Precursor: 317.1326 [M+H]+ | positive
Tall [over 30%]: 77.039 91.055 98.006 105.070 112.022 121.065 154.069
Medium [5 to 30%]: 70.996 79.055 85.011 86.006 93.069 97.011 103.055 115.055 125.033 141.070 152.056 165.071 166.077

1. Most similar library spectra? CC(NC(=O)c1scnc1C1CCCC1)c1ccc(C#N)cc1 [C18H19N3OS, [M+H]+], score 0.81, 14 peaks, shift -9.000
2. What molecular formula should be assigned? C17H20N2O2S
3. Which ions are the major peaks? 154.069 C8H12NS+, 121.065 C8H9O+, 112.022 C5H6NS+, 105.070 C8H9+, 98.006 C4H4NS+, 91.055 C7H7+, 79.055 C6H7+, 77.039 C6H5+
4. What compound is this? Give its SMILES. O=C(NCc1cccc(CO)c1)c1scnc1C1CCCC1
5. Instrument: Bruker timsTOF Pro 2
6. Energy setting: 60 eV
7. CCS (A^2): 177.5
